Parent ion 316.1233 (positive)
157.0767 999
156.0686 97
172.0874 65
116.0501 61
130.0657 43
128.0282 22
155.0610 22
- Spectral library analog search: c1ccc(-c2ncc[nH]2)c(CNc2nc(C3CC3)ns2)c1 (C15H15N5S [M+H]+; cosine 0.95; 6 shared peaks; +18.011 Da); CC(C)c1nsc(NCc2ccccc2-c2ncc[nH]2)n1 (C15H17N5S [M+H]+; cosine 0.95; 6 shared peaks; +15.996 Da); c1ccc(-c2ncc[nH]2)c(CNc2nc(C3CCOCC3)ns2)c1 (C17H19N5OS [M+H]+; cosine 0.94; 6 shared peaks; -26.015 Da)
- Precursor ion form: [M+H]+
- Which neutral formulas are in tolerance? C12H24ClFNO3P (-1.9 ppm), C15H17N5OS (+2.0 ppm), C14H19ClFN3O2 (+3.3 ppm), C16H18N3O2P (+7.5 ppm), C19H19ClFN (-9.5 ppm); 43 CHNOPSFCl formulas within 10 ppm
- Neutral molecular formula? C15H17N5OS
- Which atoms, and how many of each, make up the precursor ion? C15H18N5OS+
- Deduced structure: COCCc1nsc(NCc2ccccc2-c2ncc[nH]2)n1
- Which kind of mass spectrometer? Bruker timsTOF Pro 2
- Collision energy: 40 eV
- CCS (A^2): 170.3
